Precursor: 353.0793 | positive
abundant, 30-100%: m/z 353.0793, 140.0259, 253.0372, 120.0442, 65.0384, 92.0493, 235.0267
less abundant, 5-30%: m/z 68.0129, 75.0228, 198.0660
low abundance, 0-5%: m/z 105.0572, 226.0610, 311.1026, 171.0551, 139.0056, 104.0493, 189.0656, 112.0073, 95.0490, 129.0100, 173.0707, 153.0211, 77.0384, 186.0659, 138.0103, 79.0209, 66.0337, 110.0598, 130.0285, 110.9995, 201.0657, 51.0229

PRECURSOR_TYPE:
[M+H]+
Neutral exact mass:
352.0727
Possible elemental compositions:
C24H13FS (-0.5 ppm), C18H13ClN4O2 (-1.9 ppm), C15H16N2O6S (-2.5 ppm), C21H11F3O2 (+2.6 ppm), C9H15F3N2O9 (-2.7 ppm); 66 CHNOPSFCl formulas within 5 ppm
Give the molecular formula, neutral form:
C18H13ClN4O2
Peak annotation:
198.0660 C11H8N3O+, 140.0259 C7H7ClN+, 92.0493 C6H6N+, 75.0228 C6H3+, 68.0129 C3H2NO+
Rings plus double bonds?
14
Tentative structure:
c1ccc2[nH]c(C3=C(N)N(c4ccc(Cl)cc4)CC3=O)nc(=O)c2c1
MS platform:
Orbitrap ID-X, MSn scans merged into one pseudo-MS2
Energy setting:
merged NCE 20/40/45/60
